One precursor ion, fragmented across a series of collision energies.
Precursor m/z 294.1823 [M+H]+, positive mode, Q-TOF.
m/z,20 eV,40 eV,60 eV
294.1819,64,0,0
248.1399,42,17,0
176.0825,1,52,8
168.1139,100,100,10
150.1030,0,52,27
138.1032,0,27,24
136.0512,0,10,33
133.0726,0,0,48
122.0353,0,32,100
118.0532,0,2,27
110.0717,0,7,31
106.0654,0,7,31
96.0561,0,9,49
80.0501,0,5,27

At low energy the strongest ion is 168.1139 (C8H14N3O+), but at high energy 122.0353 (C5H4N3O+) outgrows it.
{"fragments": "248.1399 C13H18N3O2+, 176.0825 C9H10N3O+, 168.1139 C8H14N3O+, 150.1030 C8H12N3+, 138.1032 C7H12N3+, 136.0512 C6H6N3O+, 122.0353 C5H4N3O+, 118.0532 C7H6N2+", "formula": "C15H23N3O3", "smiles": "CCOC1CC(C(=O)Nc2cc(C3CCOCC3)[nH]n2)C1"}
